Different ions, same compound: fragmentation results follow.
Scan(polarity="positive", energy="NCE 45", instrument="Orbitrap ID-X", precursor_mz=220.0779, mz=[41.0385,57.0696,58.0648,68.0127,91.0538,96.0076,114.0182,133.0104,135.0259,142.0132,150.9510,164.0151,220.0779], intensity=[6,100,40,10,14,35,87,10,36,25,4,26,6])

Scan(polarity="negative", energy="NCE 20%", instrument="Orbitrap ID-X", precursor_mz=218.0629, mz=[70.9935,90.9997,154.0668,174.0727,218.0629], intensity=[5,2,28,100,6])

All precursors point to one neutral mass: 219.0706 from 220.0779 as [M+H]+; 219.0702 from 218.0629 as [M-H]-.
Question: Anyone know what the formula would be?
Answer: C9H11F2NO3
Question: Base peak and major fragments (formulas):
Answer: from the [M-H]- precursor, 174.0727 C8H10F2NO-, 154.0668 C8H9FNO-
Question: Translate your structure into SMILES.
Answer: C(F)(F)c1nc(C(C)(C)C)oc1C(=O)O
